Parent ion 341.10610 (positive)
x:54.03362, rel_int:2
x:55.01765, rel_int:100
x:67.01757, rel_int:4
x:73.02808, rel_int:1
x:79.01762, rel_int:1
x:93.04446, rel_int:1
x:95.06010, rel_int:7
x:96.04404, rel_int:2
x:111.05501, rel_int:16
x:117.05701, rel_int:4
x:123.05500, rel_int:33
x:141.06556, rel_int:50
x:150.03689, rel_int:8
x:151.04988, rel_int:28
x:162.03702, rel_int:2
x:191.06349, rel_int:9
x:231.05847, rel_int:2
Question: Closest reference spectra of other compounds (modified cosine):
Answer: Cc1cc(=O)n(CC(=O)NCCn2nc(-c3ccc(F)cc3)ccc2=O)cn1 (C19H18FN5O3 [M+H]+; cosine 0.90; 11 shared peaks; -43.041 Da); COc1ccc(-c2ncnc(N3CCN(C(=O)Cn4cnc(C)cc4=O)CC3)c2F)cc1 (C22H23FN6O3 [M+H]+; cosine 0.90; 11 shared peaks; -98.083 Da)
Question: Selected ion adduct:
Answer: [M+H]+
Question: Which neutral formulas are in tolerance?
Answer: C15H18FN2O4P (0.0 ppm), C17H16N4O2S (-1.7 ppm), C10H21F4N2O2PS (-2.7 ppm), C12H19F2N2O5P (-3.4 ppm), C9H15ClF2N8O2 (+4.0 ppm); 42 CHNOPSFCl formulas within 5 ppm
Question: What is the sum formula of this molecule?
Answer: C17H16N4O2S
Question: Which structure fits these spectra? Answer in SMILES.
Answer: Cc1cc(=O)n(CC(=O)Nc2ccccc2-c2csc(C)n2)cn1
Question: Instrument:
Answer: Orbitrap ID-X
Question: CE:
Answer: 60% (normalized)
